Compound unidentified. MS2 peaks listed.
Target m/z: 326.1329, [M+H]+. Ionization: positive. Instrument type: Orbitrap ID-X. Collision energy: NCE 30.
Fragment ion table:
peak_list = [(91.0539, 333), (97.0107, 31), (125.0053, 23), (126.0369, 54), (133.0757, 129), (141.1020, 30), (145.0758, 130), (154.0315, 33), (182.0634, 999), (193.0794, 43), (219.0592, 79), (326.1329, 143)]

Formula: C18H19N3OS. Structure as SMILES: c1ccc(-c2nccn2CCCNC(=O)Cc2cccs2)cc1.
